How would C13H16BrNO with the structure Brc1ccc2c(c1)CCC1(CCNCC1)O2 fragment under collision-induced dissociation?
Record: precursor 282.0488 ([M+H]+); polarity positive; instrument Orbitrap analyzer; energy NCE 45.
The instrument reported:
44.0495 94 C2H6N+
56.0494 196 C3H6N+
70.0650 137 C4H8N+
82.0650 50 C5H8N+
96.0807 69 C6H10N+
98.0963 586 C6H12N+
184.9595 1000 C7H6BrO+
282.0489 474 C13H17BrNO+
